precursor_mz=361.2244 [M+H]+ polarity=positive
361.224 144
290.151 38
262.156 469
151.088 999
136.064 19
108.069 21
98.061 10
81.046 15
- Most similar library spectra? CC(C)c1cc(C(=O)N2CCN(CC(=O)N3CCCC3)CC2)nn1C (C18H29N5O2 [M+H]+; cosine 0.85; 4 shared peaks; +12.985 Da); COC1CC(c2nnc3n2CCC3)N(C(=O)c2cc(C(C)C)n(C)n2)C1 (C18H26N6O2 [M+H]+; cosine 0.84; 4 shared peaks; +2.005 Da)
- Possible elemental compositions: C19H28N4O3 (+2.7 ppm), C13H29N8O2P (+5.6 ppm), C14H26F2N8O (-7.3 ppm); 28 CHNOPSFCl formulas within 10 ppm
- Give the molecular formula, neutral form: C19H28N4O3
- RDBE: 8
- Structure, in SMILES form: c1c(C(C)C)nn(C)c1C(=O)N1C(C(=O)N2CCCC2)CC2OCCC21
- Instrument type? Bruker timsTOF Pro 2
- Collision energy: 20/40/60 eV combined
